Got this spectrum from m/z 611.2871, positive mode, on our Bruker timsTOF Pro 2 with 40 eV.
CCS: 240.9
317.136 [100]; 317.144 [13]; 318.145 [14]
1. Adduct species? [2M+Na]+
2. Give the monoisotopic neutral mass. 294.1481
3. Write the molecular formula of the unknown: C17H18N4O
4. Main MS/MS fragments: 317.136 C17H18N4NaO+
5. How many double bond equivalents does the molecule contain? 11
